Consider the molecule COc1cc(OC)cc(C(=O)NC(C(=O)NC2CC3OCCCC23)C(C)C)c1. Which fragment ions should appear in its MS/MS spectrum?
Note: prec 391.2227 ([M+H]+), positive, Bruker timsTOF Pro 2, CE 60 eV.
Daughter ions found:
30-100%	122.036 [C7H6O2+]	137.060 [C8H9O2+]	165.055 [C9H9O3+]
5-30%	77.039 [C6H5+]	94.041 [C6H6O+]	107.013 [C6H3O2+]	107.049 [C7H7O+]	109.065 [C7H9O+]	111.081 [C7H11O+]
0-5%	79.054 [C6H7+]	92.026 [C6H4O+]	128.108 [C7H14NO+]
CCS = 201.4
